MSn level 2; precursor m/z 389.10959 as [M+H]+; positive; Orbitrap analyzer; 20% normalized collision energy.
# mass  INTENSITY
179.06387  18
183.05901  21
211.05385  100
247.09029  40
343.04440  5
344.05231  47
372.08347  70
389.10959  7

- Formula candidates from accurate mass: C18H20N4O2S2 (-1.2 ppm), C16H14F2N8S (-1.8 ppm), C18H12N8O3 (-2.4 ppm); 85 CHNOPSFCl formulas within 5 ppm
- What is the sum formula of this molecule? C18H20N4O2S2
- Determine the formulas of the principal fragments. 372.08347 C18H18N3O2S2+; 344.05231 C16H14N3O2S2+; 211.05385 C9H11N2O2S+
- Please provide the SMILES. CCC(Sc1nc(=O)cc(C)[nH]1)C(=O)Nc1sc2c(c1C#N)CCCC2
